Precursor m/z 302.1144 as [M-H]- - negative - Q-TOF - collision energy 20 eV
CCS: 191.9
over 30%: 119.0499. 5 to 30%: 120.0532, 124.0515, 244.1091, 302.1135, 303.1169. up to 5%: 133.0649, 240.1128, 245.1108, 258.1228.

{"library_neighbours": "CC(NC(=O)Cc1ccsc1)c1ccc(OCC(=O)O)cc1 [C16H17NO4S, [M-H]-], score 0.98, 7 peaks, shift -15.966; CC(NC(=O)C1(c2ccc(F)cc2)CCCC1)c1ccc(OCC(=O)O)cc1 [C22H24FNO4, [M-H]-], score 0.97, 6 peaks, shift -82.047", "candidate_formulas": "C15H17N3O4 (-0.8 ppm), C10H20F3N3O2S (-3.8 ppm), C14H20F2NO2P (+5.6 ppm), C13H22NO5P (-6.2 ppm), C15H17F4NO (-9.7 ppm); 36 CHNOPSFCl formulas within 10 ppm", "formula": "C15H17N3O4", "fragments": "244.1091 C13H14N3O2-; 124.0515 C5H6N3O-; 119.0499 C8H7O-", "smiles": "CC(NC(=O)c1cn(C)cn1)c1ccc(OCC(=O)O)cc1"}
